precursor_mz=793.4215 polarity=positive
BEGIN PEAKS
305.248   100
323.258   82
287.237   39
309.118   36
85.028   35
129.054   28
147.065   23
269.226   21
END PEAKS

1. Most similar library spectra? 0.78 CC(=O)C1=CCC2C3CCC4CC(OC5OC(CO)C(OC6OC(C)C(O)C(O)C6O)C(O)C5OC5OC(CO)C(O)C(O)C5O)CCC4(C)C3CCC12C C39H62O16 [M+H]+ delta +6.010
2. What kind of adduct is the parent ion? [M+H]+
3. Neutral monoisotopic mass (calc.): 792.4144
4. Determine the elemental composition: C38H64O17
5. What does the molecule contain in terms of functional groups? alcohol; glycoside
6. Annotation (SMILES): CC1OC(OC2C(CO)OC(OC3CCC4(C)C5CCC(C)(C(CO)OC6OC(CO)C(O)C(O)C6O)CC5=CCC4C3(C)C)C(O)C2O)C(O)C(O)C1O
7. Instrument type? Orbitrap ID-X, MSn scans merged into one pseudo-MS2
8. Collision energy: NCE 15/20/40/60 merged
